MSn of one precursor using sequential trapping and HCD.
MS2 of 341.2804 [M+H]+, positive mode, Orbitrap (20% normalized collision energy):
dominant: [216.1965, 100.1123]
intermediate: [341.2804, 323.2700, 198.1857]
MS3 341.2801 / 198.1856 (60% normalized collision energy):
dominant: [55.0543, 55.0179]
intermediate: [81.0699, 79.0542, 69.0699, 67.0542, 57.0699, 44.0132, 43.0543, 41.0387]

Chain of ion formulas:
C19H37N2O3+, minus C7H13NO2 gives C12H24NO+
Question: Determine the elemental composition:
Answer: C19H36N2O3
Question: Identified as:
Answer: CUDA
Question: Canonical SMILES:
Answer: O=C(NCCCCCCCCCCCC(=O)O)NC1CCCCC1
